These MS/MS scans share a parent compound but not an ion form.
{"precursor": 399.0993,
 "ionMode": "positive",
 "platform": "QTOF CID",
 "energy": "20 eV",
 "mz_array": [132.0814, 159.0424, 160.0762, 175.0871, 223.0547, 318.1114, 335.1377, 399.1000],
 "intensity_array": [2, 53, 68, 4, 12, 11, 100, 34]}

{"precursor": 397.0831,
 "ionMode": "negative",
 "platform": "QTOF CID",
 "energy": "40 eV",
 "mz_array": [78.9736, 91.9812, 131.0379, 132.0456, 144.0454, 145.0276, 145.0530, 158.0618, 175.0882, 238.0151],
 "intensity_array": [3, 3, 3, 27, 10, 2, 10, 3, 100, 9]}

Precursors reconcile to 398.0920 from 399.0993 as [M+H]+; 398.0904 from 397.0831 as [M-H]-.
Q: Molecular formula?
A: C18H17F3N2O3S
Q: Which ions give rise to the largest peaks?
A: from the [M-H]- precursor, 238.0151 C8H7F3NO2S-, 175.0882 C10H11N2O-, 145.0530 C9H7NO-, 144.0454 C9H6NO-, 132.0456 C8H6NO-
Q: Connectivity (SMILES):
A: C(c1ccccc1C(F)(F)F)S(=O)(=O)NCCN1C(=O)Cc2ccccc21
